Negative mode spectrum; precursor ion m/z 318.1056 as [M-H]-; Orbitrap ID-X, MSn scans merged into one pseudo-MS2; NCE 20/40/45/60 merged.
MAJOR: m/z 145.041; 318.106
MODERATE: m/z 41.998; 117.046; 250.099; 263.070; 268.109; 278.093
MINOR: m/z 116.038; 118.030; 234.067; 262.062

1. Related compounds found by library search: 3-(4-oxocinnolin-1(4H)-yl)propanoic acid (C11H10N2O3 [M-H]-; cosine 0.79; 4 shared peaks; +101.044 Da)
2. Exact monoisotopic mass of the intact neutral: 319.1132
3. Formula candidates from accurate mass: C16H15F2N3O2 (-1.1 ppm), C10H23ClFN3O3S (-1.2 ppm), C18H19ClFNO (-3.3 ppm), C11H18F5N3S (-4.0 ppm), C13H16F3N3O3 (-4.7 ppm); 28 CHNOPSFCl formulas within 5 ppm
4. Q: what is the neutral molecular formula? C16H15F2N3O2
5. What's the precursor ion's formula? C16H14F2N3O2-
6. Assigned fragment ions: 278.093 C16H12N3O2-, 268.109 C15H14N3O2-, 263.070 C15H9N3O2-, 250.099 C15H12N3O-, 145.041 C8H5N2O-, 117.046 C7H5N2-, 41.998 CNO-
7. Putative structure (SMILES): O=C(c1cc2ccncc2c(=O)[nH]1)N1CCC2(CC1)CC2(F)F
